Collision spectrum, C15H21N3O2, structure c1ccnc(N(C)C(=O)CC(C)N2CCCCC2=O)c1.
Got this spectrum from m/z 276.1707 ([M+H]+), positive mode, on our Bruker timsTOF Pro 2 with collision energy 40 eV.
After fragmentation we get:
strong (>30%): 98.098 100.076 109.076 126.091
medium (5-30%): 69.034 82.065 177.104
weak (<5%): 107.061 168.104
Ion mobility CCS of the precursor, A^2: 229.2
